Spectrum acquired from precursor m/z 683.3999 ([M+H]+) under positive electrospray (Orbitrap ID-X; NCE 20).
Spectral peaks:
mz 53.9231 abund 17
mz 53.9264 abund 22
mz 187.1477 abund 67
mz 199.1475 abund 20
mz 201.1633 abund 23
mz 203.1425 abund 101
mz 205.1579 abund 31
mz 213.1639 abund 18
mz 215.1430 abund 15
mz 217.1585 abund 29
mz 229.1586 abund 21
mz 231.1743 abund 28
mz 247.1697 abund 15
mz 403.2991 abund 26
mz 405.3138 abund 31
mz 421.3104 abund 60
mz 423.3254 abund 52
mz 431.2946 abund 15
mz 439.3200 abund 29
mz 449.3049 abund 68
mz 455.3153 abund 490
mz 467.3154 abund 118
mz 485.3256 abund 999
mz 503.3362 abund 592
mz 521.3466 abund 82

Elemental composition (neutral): C36H58O12
Structure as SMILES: CC1(C)CCC2(C(=O)O)C(O)CC3(C)C(=CCC4C5(C)CC(O)C(OC6OC(CO)C(O)C(O)C6O)C(CO)(CO)C5CCC43C)C2C1
